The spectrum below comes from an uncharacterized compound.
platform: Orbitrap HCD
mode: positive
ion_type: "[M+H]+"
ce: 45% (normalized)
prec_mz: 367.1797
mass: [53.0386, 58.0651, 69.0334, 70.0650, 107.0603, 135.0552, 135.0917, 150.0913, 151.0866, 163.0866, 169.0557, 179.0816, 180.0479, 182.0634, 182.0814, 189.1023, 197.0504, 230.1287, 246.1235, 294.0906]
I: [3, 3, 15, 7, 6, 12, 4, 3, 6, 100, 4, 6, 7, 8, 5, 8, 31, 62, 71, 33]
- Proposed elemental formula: C17H26N4O3S
- Compound: 4-(3-CYCLOPROPYL-1,2,4-OXADIAZOL-5-YL)-1-ETHYL-2,5-DIMETHYL-N-(2-METHYLPROPYL)-1H-PYRROLE-3-SULFONAMIDE
- Inferred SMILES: c1(C)c(-c2nc(C3CC3)no2)c(S(=O)(=O)NCC(C)C)c(C)n1CC
